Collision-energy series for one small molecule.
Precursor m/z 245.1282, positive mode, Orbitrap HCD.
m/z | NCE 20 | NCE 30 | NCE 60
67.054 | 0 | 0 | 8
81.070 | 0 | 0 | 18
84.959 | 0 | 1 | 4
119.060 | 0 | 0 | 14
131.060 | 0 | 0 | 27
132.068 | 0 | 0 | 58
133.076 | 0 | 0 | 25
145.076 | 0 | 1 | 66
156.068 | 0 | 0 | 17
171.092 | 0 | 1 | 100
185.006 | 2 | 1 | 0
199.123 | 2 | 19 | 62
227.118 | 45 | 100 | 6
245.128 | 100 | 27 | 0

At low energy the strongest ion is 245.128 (C14H17N2O2+), but at high energy 171.092 (C11H11N2+) outgrows it.
- Adduct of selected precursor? [M+H]+
- Determine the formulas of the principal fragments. 227.118 C14H15N2O+, 199.123 C13H15N2+, 171.092 C11H11N2+, 156.068 C10H8N2+, 145.076 C9H9N2+, 133.076 C8H9N2+, 132.068 C8H8N2+, 131.060 C8H7N2+
- Based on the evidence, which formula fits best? C14H16N2O2
- Canonical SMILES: C1CCCC(C(=O)O)C1c1nc2ccccc2[nH]1
